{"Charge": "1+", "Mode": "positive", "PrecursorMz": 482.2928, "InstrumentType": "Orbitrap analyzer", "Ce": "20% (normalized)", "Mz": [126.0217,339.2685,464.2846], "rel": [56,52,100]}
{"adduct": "[M+H-H2O]+", "formula": "C26H45NO6S", "np_class": "Terpenoids; Steroids", "smiles": "CC(CCC(=O)NCCS(=O)(=O)O)C1CCC2C3CCC4CC(O)CCC4(C)C3CC(O)C12C", "name": "Taurodeoxycholic acid", "main_family": "Hominidae"}
